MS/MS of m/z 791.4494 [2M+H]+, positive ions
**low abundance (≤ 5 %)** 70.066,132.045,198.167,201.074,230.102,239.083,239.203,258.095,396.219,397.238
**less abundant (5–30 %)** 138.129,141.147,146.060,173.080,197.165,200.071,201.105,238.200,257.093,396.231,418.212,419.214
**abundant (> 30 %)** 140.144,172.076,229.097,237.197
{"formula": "C23H29N3O3", "precursor_ion": "C46H59N6O6+", "fragments": "229.097 C13H13N2O2+, 172.076 C11H10NO+, 140.144 C9H18N+", "groups": "amide; lactam; benzene ring; piperidine", "smiles": "CC1CCN(C(=O)CNC(=O)C2c3ccccc3C(=O)N2C2CC2)CC12CCC2", "instrument": "Bruker timsTOF Pro 2", "collision_energy": "60 eV", "ccs": "279.5"}
